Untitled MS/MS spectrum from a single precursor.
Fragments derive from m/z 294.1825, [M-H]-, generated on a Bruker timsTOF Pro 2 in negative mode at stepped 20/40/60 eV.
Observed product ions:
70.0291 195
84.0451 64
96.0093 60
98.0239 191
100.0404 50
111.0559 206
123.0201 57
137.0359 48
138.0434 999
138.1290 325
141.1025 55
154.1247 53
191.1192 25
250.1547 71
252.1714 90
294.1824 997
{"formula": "C15H25N3O3", "smiles": "C1CCCC(N(CC(C)O)C(=O)Nc2c(C)noc2C)C1"}
